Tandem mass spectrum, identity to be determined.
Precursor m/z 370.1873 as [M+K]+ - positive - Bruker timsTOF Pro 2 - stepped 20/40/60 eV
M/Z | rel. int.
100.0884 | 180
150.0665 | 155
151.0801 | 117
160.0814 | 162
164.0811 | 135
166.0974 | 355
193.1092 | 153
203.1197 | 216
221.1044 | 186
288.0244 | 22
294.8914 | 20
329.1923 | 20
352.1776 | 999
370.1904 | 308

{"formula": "C19H29N3O2", "smiles": "C1(OCC)CC(NC(=O)N(C)C(C)c2ccncc2)C12CCCC2"}
